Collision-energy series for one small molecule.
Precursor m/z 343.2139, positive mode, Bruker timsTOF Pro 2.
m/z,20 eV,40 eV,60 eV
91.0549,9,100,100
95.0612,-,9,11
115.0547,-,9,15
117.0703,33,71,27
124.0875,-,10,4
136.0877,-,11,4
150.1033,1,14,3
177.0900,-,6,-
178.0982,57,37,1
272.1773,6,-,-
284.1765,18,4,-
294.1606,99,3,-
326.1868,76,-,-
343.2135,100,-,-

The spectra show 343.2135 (C19H27N4O2+) as the strongest signal at low energy, with 91.0549 (C7H7+) taking its place at high energy.
adduct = [M+H]+
formula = C19H26N4O2
smiles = COCC(Cc1ccccc1)NC1CCC(=O)NC1c1cnn(C)c1
